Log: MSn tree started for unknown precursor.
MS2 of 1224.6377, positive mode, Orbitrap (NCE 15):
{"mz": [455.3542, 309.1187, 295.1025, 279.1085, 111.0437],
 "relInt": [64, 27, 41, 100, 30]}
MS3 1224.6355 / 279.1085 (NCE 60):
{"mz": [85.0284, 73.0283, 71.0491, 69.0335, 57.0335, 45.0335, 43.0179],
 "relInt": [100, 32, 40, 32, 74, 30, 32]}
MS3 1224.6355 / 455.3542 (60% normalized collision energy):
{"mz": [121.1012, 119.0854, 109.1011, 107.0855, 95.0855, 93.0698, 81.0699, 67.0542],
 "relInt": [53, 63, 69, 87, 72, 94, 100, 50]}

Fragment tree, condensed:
C58H98NO26+, minus C28H51NO23 gives C30H47O3+
Which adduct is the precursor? [M+NH4]+
Best-fit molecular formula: C58H94O26
Superclass/class: Lipids and lipid-like molecules > Prenol lipids > Triterpenoids
Natural-product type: Terpenoids > Triterpenoids
What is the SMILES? CC(C)=CC1CC(C)(O)C2C3CCC4C5(C)CCC(OC6OCC(O)C(OC7OC(COC8OC(CO)C(O)C(O)C8O)C(O)C(O)C7OC7OCC(O)C(O)C7O)C6OC6OC(C)C(O)C(O)C6O)C(C)(C)C5CCC4(C)C34COC2(C4)O1
Annotated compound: Jujuboside A
Taxa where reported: Ziziphus jujuba, Ziziphus spina-christi, Ziziphus lotus
